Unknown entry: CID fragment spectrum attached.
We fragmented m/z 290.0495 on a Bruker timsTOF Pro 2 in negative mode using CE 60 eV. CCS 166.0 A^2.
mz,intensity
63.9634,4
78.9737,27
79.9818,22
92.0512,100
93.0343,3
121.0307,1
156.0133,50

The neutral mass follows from [M-H]- as 290.0495 + 1.0073 = 291.0568 Da.
46 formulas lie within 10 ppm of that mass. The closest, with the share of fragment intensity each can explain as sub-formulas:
C14H13NO4S +0.9 ppm, 100%
C11H14FNO5S -3.1 ppm, 100%
C9H14ClN5O2S +3.8 ppm, 100%
Fragment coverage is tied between C14H13NO4S and C11H14FNO5S; the assignment is C14H13NO4S (+0.9 ppm, RDBE 9).
Formulas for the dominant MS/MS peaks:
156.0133 C6H6NO2S-, loss of C8H6O2
93.0343 C6H5O-, loss of C8H7NO3S
79.9818 H2NO2S-, loss of C14H10O2
78.9737 HNO2S-, loss of C14H11O2
63.9634 O2S-, loss of C14H12NO2
Fragment-to-structure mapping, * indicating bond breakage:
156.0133 *NS(=O)(=O)c1ccccc1
79.9818 *NS(*)(=O)=O
78.9737 *NS(*)(=O)=O
The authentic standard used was 4-(benzenesulfonamidomethyl)benzoic acid, C14H13NO4S, SMILES O=C(O)c1ccc(CNS(=O)(=O)c2ccccc2)cc1.
